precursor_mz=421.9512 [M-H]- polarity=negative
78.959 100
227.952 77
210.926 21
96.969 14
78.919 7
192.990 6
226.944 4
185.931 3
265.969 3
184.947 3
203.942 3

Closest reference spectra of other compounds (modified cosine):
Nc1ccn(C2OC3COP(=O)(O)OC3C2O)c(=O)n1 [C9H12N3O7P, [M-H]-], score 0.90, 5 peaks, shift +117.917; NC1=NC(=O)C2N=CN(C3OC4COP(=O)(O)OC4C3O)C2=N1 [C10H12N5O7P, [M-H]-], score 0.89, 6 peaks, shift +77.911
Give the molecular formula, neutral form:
C10H11BrN5O7P
MS2 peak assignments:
227.952 C5H3BrN5O-; 210.926 C5BrN4O-; 96.969 H2O4P-; 78.959 O3P-; 78.919 Br-
Which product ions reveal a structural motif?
96.969 = dihydrogen phosphate, 78.959 = metaphosphate, 78.919 = bromide
Rings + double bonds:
8
Superclass/class:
Purine nucleotides / Cyclic purine nucleotides
Give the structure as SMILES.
C1(O)C2OP(=O)(O)OCC2OC1n1c(Br)nc2c(=O)nc(N)[nH]c21
Instrument:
Orbitrap ID-X
Energy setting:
45% (normalized)
